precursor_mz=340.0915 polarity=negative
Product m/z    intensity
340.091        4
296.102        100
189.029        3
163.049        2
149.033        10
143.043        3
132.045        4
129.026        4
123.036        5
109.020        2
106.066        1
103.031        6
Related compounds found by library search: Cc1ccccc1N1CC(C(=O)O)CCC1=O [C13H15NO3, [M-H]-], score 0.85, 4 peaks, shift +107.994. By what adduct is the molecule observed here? [M-H]-. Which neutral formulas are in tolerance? C15H14F3N3O3 (+0.1 ppm), C7H16ClF4N7O2 (-0.7 ppm), C12H24ClN3O2S2 (-3.1 ppm), C20H20ClNS (-5.0 ppm); 81 CHNOPSFCl formulas within 10 ppm. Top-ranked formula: C15H14F3N3O3. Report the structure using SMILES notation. c1(CC(=O)O)cccc(NC(=O)Cn2cc(C)c(C(F)(F)F)n2)c1. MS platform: Bruker timsTOF Pro 2. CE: 20/40/60 eV combined. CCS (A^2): 259.6.
